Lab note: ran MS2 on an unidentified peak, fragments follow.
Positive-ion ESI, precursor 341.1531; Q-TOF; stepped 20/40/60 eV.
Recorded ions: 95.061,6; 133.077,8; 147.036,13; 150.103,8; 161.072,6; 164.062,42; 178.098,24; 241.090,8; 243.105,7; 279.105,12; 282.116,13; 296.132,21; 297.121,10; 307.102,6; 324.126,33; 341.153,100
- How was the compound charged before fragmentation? [M+H]+
- neutral_monoisotopic_mass: 340.1448
- Precursor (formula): C17H18FN6O+
- Identify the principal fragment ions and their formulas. 324.126 C17H15FN5O+; 296.132 C16H15FN5+; 178.098 C9H12N3O+; 164.062 C8H7FN3+; 147.036 C8H4FN2+
- Suggest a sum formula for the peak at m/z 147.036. C8H4FN2+
- What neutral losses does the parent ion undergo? H3N (ammonia) to 324.126, CH3NO (formamide (or NH3 + CO)) to 296.132
- Molecular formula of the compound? C17H17FN6O
- RDBE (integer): 12
- Structural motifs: lactam, aniline nitrogen, benzene ring, pyrazole, pyrimidine, aryl fluoride
- Identity: (5R,6R)-5-[(6-fluoroquinazolin-4-yl)amino]-6-(1-methyl-1H-pyrazol-5-yl)piperidin-2-one
- Compound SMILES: N1C(=O)CCC(Nc2ncnc3ccc(F)cc23)C1c1ccnn1C
